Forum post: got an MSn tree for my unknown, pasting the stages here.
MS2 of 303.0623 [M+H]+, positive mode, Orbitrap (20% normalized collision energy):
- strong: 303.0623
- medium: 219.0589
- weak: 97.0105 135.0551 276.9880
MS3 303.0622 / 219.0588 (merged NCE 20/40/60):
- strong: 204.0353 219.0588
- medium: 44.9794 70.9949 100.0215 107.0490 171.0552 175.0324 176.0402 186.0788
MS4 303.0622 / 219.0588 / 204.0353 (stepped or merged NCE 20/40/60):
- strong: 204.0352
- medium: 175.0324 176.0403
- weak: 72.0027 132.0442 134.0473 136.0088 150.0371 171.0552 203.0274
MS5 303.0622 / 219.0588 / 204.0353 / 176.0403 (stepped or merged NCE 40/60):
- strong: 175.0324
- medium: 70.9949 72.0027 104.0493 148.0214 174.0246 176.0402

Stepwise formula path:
C15H15N2OS2+, minus C4H4S gives C11H11N2OS+, minus CH3 gives C10H8N2OS+, minus CO gives C9H8N2S+
1. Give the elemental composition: C15H14N2OS2
2. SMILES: c1cccc(Nc2nc(Cc3ccsc3)cs2)c1OC
